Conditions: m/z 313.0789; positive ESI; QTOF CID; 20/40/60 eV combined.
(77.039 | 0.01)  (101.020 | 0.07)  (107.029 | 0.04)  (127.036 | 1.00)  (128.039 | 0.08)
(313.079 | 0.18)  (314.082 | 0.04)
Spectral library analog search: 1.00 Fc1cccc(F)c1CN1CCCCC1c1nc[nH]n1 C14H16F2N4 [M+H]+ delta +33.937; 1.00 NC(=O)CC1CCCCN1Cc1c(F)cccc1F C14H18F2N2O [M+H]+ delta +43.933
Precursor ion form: [M+H]+
Formulas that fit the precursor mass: C17H10F2N2O2 (+1.9 ppm), C7H17ClN8S2 (+3.2 ppm), C8H13F5N2O5 (-9.1 ppm); 71 CHNOPSFCl formulas within 10 ppm
Which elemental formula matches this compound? C17H10F2N2O2
Annotated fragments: 127.036 C7H5F2+; 107.029 C7H4F+
Molecular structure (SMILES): c1(F)cc(Cn2cnc3c(oc4ccccc43)c2=O)ccc1F
